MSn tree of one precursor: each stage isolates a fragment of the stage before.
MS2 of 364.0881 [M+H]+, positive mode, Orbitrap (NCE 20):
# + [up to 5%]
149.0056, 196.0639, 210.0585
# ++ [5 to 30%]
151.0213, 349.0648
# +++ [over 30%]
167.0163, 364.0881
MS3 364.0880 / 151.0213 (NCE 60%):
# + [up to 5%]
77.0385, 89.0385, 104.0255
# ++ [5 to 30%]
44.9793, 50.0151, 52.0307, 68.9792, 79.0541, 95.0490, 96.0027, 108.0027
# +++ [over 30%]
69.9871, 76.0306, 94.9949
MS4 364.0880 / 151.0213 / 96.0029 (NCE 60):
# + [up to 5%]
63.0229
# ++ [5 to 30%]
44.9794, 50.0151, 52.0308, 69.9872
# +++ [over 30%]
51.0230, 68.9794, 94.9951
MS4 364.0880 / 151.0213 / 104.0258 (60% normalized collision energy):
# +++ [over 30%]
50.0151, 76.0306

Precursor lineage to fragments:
C17H19ClN3O2S+, minus C9H12ClN3O gives C8H7OS+, minus C3H3O gives C5H4S+
C17H19ClN3O2S+, minus C9H12ClN3O gives C8H7OS+, minus CH3S gives C7H4O+
FORMULA: C17H18ClN3O2S
SMILES: C[S+]([O-])c1cccc(C(=O)N2CCN(c3ccc(Cl)cn3)CC2)c1
